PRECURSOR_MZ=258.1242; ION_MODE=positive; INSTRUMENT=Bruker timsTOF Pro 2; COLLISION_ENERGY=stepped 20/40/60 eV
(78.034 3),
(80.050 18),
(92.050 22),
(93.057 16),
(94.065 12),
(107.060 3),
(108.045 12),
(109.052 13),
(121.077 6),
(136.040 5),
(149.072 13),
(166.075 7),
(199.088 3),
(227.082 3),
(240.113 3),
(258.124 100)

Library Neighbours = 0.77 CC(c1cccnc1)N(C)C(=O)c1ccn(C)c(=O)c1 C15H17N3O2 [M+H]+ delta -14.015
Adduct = [M+H]+
Formula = C14H15N3O2
Groups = amide, pyridine
Smiles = CN(Cc1cccnc1)C(=O)c1ccn(C)c(=O)c1
